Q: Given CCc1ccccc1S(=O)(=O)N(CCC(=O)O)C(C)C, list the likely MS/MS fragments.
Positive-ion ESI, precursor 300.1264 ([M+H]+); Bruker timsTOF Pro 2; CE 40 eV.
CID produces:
	77.039|0.05
	79.054|0.09
	103.055|0.08
	105.071|1.00
	167.017|0.03
	169.032|0.13
	198.058|0.04
CCS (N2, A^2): 159.3
